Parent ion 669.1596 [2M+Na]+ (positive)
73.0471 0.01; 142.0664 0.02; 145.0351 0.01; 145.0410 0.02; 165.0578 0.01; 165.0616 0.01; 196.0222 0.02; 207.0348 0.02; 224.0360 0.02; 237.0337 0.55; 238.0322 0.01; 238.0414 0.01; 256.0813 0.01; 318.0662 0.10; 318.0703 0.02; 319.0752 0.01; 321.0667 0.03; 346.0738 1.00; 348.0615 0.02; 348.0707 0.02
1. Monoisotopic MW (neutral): 323.0841
2. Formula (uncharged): C16H13N5OS
3. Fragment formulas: 346.0738 C16H13N5NaOS+
4. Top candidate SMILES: c12ccccc1ccc(CSc1nnnn1Cc1ccco1)n2
5. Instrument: Bruker timsTOF Pro 2
6. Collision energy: 40 eV
7. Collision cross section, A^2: 245.6
